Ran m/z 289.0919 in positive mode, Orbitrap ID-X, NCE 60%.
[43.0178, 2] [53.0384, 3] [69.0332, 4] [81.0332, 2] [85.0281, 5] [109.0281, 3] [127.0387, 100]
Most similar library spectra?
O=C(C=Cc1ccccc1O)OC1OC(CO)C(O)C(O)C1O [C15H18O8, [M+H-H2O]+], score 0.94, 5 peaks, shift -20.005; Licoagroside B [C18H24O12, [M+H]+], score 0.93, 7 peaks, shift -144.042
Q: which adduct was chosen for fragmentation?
[M+H]+
Formula:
C12H16O8
Write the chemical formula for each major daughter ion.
127.0387 C6H7O3+, 85.0281 C4H5O2+, 69.0332 C4H5O+
Can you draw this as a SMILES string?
Cc1occc(=O)c1OC1OC(CO)C(O)C(O)C1O
So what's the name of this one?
Dianthoside
